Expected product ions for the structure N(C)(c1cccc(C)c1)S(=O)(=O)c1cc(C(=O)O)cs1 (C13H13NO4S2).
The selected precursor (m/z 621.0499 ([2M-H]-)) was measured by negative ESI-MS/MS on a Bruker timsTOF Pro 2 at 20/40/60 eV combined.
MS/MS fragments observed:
S >30%: [120.082 [C8H10N-]; 184.044 [C8H10NO2S-]; 310.022 [C13H12NO4S2-]]
M 5-30%: [80.980 [C4HS-]]
W <5%: [121.090 [C8H11N-]]
CCS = 229.7
